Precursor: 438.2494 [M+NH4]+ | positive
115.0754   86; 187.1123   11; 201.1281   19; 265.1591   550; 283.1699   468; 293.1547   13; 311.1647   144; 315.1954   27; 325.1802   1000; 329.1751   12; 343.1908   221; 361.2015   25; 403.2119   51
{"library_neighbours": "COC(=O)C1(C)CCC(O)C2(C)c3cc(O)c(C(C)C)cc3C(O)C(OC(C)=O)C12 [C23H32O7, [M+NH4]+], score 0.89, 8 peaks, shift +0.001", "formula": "C23H32O7", "precursor_ion": "C23H36NO7+", "fragments": "403.2119 C23H31O6+, 343.1908 C21H27O4+, 325.1802 C21H25O3+, 311.1647 C20H23O3+, 283.1699 C19H23O2+, 265.1591 C19H21O+, 115.0754 C6H11O2+", "rdbe": "8", "class": "Prenol lipids / Diterpenoids", "smiles": "COC(=O)C1(C)CCC(O)C2(C)c3c(O)cc(C(C)C)cc3C(O)C(OC(C)=O)C12", "instrument": "Orbitrap ID-X", "collision_energy": "20% (normalized)"}
